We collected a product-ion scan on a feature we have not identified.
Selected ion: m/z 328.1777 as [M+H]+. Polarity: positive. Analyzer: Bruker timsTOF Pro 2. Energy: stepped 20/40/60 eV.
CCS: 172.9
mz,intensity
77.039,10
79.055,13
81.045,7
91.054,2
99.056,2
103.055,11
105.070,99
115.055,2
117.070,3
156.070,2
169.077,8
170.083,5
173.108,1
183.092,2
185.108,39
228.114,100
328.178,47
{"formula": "C17H21N5O2", "groups": "lactam, urea, benzene ring, piperazine, imidazole", "smiles": "C1CNC(=O)CN1C(=O)NCc1nccn1CCc1ccccc1"}
